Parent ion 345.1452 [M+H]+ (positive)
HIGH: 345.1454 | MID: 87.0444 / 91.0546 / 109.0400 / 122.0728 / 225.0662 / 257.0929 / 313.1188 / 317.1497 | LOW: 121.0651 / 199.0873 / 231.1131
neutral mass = 344.1372
formula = C18H20N2O5
fragments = 317.1497 C17H21N2O4+, 257.0929 C14H13N2O3+, 225.0662 C13H9N2O2+, 122.0728 C8H10O+, 87.0444 C4H7O2+
smiles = C1COC(C(=O)Nc2ccc(Oc3ccc(C)cc3OC)nc2)CO1
name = N-[6-(2-methoxy-4-methylphenoxy)pyridin-3-yl]-1,4-dioxane-2-carboxamide
instrument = Bruker timsTOF Pro 2
collision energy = 20/40/60 eV combined
ccs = 188.9
